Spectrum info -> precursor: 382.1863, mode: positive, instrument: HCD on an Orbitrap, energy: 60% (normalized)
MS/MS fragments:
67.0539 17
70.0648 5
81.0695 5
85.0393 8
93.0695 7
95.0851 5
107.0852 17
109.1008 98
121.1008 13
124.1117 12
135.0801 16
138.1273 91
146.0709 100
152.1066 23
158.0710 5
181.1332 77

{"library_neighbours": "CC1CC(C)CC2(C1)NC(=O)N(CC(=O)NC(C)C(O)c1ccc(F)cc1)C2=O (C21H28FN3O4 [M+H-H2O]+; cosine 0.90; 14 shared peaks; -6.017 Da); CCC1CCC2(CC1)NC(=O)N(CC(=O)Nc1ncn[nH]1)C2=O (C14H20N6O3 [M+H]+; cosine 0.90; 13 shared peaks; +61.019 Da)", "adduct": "[M+H]+", "candidate_formulas": "C16H27F3N3O2P (-0.7 ppm), C20H23N5O3 (-2.8 ppm), C14H28ClN5O5 (+3.0 ppm), C19H31Cl2F2N (-3.0 ppm); 32 CHNOPSFCl formulas within 5 ppm", "formula": "C20H23N5O3", "smiles": "CC1CC(C)CC2(C1)NC(=O)N(CC(=O)Nc1ccc3nccnc3c1)C2=O"}
